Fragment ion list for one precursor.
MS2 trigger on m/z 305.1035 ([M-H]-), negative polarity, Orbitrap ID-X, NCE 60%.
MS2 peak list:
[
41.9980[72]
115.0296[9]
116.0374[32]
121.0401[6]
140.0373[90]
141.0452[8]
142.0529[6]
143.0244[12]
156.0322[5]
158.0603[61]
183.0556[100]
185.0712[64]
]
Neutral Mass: 306.1117
Precursor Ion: C17H13N4O2-
Formula: C17H14N4O2
Rdbe: 13
Smiles: CC(=O)c1ccc2[nH]cc(C=NNC(=O)c3ccncc3)c2c1
